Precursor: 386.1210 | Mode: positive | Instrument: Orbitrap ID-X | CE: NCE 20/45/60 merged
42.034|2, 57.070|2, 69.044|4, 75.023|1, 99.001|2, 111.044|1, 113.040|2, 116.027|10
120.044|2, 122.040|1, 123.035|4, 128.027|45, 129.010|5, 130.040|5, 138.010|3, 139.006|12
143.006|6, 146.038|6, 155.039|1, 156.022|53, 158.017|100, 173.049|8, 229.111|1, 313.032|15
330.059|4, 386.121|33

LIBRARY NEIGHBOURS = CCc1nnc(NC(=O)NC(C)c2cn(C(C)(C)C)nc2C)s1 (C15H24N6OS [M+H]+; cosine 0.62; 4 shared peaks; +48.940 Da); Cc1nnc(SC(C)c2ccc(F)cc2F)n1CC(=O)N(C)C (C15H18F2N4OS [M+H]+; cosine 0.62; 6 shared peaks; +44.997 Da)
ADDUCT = [M+H]+
FORMULA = C16H21ClFN5OS
DIAGNOSTIC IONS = 57.070 = butyl cation
SMILES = Cc1nnc(SCC(=O)NC(C)(C)C)n1NCc1c(F)cccc1Cl
